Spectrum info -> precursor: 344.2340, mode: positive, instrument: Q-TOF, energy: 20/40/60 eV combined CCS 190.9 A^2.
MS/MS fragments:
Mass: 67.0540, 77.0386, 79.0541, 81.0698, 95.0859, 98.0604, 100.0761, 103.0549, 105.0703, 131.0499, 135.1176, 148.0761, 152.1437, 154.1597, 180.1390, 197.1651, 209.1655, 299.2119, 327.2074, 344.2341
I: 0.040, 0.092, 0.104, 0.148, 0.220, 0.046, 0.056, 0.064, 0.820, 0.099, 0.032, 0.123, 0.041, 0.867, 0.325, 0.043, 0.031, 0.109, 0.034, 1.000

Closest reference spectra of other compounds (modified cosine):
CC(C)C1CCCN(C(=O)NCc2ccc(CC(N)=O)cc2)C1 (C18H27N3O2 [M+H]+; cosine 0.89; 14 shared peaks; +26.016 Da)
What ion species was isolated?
[M+H]+
What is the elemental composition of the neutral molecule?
C20H29N3O2
Major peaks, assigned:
180.1390 C11H18NO+; 154.1597 C10H20N+; 105.0703 C8H9+; 95.0859 C7H11+; 81.0698 C6H9+
Diagnostic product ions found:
77.0386 = phenyl
Functional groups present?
amide, urea, benzene ring, piperidine
SMILES:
NC(=O)Cc1ccc(CNC(=O)N2CCCC(C3CCCC3)C2)cc1
